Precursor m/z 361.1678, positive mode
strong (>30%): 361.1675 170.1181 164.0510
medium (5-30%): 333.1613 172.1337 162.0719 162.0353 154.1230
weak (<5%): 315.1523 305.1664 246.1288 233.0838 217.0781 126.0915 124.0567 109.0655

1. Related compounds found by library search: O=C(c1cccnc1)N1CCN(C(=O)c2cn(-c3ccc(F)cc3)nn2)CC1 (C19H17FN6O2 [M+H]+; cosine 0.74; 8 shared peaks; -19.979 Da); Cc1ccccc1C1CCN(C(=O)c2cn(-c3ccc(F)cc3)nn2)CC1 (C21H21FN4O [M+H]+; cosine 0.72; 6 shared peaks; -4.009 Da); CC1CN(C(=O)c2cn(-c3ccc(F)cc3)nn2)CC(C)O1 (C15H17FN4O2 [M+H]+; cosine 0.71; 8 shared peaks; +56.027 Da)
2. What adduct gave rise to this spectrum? [M+H]+
3. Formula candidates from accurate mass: C18H21FN4O3 (+2.1 ppm), C12H23F3N4O5 (-4.3 ppm), C13H27F3N4S2 (-6.7 ppm); 74 CHNOPSFCl formulas within 10 ppm
4. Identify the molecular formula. C18H21FN4O3
5. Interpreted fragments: 172.1337 C9H18NO2+; 170.1181 C9H16NO2+; 154.1230 C9H16NO+
6. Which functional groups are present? amide, benzene ring, aryl fluoride
7. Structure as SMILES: O=C(c1cn(-c2ccc(F)cc2)nn1)N1CCOCC2(CCOCC2)C1
8. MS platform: Bruker timsTOF Pro 2
9. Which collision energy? 20 eV
10. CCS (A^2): 258.2
